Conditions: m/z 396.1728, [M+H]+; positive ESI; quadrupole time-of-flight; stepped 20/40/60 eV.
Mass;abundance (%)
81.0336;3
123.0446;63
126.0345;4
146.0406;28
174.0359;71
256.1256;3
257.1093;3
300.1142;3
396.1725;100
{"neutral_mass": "395.1645", "precursor_ion": "C22H23FN3O3+", "fragments": "174.0359 C10H5FNO+; 146.0406 C9H5FN+; 123.0446 C7H7O2+", "formula": "C22H22FN3O3", "rdbe": "13", "groups": "amide; benzene ring; pyridine; piperidine; furan; aryl fluoride", "smiles": "Cc1cc(C(=O)NC2CCN(C(=O)c3cc(F)cc4cccnc34)CC2)c(C)o1", "name": "N-[1-(6-fluoroquinoline-8-carbonyl)piperidin-4-yl]-2,5-dimethylfuran-3-carboxamide"}
